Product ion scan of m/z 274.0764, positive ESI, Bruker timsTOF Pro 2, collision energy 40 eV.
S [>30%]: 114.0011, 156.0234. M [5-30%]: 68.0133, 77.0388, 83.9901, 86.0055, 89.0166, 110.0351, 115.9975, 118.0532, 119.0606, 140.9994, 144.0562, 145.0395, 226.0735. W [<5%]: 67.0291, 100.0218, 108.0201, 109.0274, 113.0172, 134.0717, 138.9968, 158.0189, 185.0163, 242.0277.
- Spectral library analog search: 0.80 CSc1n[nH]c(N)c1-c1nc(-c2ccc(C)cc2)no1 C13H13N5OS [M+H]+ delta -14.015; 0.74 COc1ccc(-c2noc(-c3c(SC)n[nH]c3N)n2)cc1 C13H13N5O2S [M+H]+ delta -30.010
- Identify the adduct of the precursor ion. [M+H]+
- Molecular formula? C12H11N5OS
- Which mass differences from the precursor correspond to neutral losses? CH4S (methanethiol) to 226.0735
- Which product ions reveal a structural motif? 77.0388 = phenyl
- Predicted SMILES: CSc1n[nH]c(N)c1-c1nc(-c2ccccc2)no1
